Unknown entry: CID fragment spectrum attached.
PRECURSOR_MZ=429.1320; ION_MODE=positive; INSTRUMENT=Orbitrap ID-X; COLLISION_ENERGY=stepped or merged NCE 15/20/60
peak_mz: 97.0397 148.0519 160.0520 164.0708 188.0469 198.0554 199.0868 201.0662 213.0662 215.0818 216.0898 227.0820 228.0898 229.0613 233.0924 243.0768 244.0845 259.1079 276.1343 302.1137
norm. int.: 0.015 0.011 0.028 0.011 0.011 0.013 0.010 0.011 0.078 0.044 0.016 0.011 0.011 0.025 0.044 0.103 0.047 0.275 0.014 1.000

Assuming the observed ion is [M+H]+, M is 429.1320 - 1.0073 = 428.1247 Da.
Of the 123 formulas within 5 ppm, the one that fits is C21H21ClN4O4 (-1.0 ppm, RDBE 13).
Diagnostic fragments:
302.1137 C15H16N3O4+, loss of C6H6ClN
259.1079 C14H15N2O3+, loss of C7H7ClN2O
243.0768 C13H11N2O3+, loss of C8H11ClN2O
215.0818 C12H11N2O2+, loss of C9H11ClN2O2
213.0662 C12H9N2O2+, loss of C9H13ClN2O2
These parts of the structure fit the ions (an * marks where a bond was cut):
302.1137 *C(=O)NCCn1nc(-c2ccc(OC)c(OC)c2)ccc1=O
259.1079 *CCn1nc(-c2ccc(OC)c(OC)c2)ccc1=O
243.0768 *Cn1nc(-c2ccc(OC)c(OC)c2)ccc1=O
Assigned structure COc1ccc(-c2ccc(=O)n(CCNC(=O)Nc3ccccc3Cl)n2)cc1OC; molecular formula C21H21ClN4O4.
